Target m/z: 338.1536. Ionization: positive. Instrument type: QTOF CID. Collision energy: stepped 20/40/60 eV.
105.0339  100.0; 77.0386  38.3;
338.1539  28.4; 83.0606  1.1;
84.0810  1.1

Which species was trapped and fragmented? [M+H]+. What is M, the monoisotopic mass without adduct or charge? 337.1460. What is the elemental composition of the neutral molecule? C16H23N3O3S. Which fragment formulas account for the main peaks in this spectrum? 105.0339 C7H5O+; 77.0386 C6H5+. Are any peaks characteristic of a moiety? 105.0339 = benzoyl; 77.0386 = phenyl. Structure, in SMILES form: O=C(c1ccccc1)N1CCN(S(=O)(=O)N2CCCCC2)CC1.
